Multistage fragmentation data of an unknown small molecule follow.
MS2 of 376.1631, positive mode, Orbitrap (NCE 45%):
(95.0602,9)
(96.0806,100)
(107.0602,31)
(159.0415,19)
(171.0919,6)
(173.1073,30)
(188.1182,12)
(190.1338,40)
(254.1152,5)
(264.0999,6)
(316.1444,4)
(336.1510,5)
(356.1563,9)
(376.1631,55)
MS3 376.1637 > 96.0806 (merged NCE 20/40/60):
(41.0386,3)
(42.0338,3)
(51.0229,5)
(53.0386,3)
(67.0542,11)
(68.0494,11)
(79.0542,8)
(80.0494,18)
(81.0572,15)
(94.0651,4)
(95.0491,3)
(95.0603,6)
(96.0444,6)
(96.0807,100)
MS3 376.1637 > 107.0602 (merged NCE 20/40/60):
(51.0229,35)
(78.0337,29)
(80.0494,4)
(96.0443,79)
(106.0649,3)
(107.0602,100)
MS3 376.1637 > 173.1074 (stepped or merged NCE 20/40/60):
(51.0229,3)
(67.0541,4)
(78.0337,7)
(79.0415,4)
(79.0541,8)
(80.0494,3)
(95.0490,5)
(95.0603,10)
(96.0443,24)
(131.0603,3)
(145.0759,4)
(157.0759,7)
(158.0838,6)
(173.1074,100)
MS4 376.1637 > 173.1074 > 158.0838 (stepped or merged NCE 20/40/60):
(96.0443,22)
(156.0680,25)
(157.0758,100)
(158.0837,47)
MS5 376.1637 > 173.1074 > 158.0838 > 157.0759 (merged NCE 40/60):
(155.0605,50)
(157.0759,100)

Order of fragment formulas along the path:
C20H21F3N3O+ -(C14H11F3N2O)-> C6H10N+
C20H21F3N3O+ -(C14H14F3NO)-> C6H7N2+
C20H21F3N3O+ -(C9H8F3NO)-> C11H13N2+ -(CH3)-> C10H10N2+ -(H)-> C10H9N2+
1. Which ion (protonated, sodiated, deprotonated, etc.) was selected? [M+H]+
2. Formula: C20H20F3N3O
3. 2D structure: O=C(Cc1cccc(C(F)(F)F)c1)N1CCC2CN(c3ccccn3)CC21
